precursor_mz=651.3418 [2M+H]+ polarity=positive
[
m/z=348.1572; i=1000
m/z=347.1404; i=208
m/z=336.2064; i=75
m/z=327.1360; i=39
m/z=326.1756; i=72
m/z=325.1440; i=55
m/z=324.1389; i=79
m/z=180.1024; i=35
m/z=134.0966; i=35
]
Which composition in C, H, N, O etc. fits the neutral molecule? C20H23NO3. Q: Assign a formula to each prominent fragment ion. 326.1756 C20H24NO3+, 180.1024 C10H14NO2+, 134.0966 C9H12N+. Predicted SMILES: C(C)c1ccc(CC(=O)NC(C)(Cc2ccccc2)C(=O)O)cc1. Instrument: Bruker timsTOF Pro 2. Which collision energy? stepped 20/40/60 eV. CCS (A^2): 252.5.
